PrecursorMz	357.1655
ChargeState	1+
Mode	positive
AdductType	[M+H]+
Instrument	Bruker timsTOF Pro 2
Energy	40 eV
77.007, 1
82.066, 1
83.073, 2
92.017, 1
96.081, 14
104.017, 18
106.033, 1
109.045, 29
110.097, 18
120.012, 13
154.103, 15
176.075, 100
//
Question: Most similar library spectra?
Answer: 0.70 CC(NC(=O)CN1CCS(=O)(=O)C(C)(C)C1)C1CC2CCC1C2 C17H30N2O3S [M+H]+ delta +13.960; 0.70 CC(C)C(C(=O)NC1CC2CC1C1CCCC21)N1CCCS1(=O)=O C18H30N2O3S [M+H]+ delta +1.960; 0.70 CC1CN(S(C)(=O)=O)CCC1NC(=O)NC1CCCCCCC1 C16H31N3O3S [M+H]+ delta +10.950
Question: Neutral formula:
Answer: C17H25FN2O3S
Question: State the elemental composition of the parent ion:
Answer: C17H26FN2O3S+
Question: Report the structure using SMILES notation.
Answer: Fc1cccc(CN(CC)C(=O)CN2CCS(=O)(=O)CC2(C)C)c1
